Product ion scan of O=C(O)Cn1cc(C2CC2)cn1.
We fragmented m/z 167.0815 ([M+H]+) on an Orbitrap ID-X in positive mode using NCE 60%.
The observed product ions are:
strong (>30%): 65.0383 67.0539 93.0570 [C6H7N+]
medium (5-30%): 41.0384 [C3H5+] 42.0337 51.0227 53.0384 66.0461 77.0382 80.0491 94.0648 95.0488 96.0441 121.0757 [C7H9N2+]
